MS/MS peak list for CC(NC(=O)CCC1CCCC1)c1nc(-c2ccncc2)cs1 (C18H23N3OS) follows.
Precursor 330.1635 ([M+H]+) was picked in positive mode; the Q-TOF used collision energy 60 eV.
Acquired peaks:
104.0505; 46
119.0612; 45
131.0611; 15
136.0224; 50
163.0331; 100 "C8H7N2S+"
189.0489; 51 "C10H9N2S+"
190.0453; 56 "C9H8N3S+"
204.0597; 21 "C10H10N3S+"
CCS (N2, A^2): 193.2
